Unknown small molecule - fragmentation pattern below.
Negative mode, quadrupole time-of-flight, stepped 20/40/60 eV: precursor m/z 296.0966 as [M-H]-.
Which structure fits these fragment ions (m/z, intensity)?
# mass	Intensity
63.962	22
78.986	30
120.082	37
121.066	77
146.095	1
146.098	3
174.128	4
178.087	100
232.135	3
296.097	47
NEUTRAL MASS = 297.1035
PRECURSOR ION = C14H18NO4S-
NEUTRAL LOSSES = O2S (sulfur dioxide) to 232.135
FORMULA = C14H19NO4S
RDBE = 6
GROUPS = amide; benzene ring
SMILES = Cc1ccc(OCC(=O)NC2CCS(=O)(=O)C2)c(C)c1
